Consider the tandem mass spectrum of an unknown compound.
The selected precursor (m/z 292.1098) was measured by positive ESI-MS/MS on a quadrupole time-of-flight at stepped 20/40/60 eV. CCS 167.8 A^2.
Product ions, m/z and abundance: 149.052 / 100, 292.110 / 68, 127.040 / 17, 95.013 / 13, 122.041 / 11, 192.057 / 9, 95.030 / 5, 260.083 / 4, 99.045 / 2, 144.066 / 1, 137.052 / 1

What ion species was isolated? [M+H]+. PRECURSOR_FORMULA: C14H15FN3O3+. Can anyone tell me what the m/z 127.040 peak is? C6H7O3+. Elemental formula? C14H14FN3O3. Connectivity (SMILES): COC(=O)C1(C(=O)NCc2nc3cc(F)ccc3[nH]2)CC1.
